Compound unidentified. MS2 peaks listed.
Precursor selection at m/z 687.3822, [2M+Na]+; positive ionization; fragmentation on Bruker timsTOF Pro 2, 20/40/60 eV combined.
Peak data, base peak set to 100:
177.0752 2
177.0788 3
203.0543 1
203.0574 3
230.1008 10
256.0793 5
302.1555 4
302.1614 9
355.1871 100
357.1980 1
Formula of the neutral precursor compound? C16H24N6O2
Give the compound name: N-[1-(2-cyanoethyl)-3-methyl-1H-pyrazol-5-yl]-2-[(cyclohexylcarbamoyl)amino]acetamide
Proposed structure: Cc1cc(NC(=O)CNC(=O)NC2CCCCC2)n(CCC#N)n1
